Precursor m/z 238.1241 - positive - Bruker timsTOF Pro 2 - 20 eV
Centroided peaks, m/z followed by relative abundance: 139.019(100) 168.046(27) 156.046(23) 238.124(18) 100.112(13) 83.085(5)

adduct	[M+H-H2O]+
neutral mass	255.1271
candidate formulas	C13H18FNO3 (+1.2 ppm), C7H19FN5O2P (+5.3 ppm), C6H15F2N7O2 (+7.3 ppm); 15 CHNOPSFCl formulas within 10 ppm
formula	C13H18FNO3
fragments	168.046 C8H7FNO2+; 156.046 C7H7FNO2+; 139.019 C7H4FO2+
smiles	CC(C)C(C)(O)CNC(=O)c1cc(F)ccc1O
